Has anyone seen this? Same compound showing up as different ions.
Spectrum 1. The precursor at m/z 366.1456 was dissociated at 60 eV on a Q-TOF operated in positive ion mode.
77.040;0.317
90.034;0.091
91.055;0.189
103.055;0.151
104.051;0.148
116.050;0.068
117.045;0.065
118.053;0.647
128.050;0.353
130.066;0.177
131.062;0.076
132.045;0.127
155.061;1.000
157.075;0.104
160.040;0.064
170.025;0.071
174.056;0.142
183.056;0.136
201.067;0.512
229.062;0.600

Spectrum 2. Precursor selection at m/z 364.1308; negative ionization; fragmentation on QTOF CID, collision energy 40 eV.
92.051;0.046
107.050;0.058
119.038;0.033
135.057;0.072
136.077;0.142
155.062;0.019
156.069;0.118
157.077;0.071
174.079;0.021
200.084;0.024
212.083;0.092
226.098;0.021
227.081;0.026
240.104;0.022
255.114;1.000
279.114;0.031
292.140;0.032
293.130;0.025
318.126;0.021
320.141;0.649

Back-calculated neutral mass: 365.1383 from 366.1456 as [M+H]+; 365.1381 from 364.1308 as [M-H]-.
Q: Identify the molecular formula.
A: C20H19N3O4
Q: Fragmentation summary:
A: from the [M-H]- precursor, 320.141 C19H18N3O2-, 212.083 C12H10N3O-, 157.077 C10H9N2-, 156.069 C10H8N2-, 136.077 C8H10NO-
Q: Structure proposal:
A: Cc1c(C(=O)O)cnn1-c1ccc(C(=O)N2CCCC2c2ccco2)cc1
